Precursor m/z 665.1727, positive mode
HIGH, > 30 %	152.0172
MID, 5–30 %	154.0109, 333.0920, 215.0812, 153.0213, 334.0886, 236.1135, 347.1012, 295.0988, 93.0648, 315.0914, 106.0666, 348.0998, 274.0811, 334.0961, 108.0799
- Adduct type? [2M+H]+
- MolecularFormula: C16H16N2O4S
- Annotated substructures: carboxylic acid; amide; benzene ring; thiazole
- Give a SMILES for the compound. Cc1cc(OCC(=O)O)ccc1NC(=O)c1csc(C2CC2)n1
- Instrument: Bruker timsTOF Pro 2
- Energy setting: 60 eV
- Collision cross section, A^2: 254.3
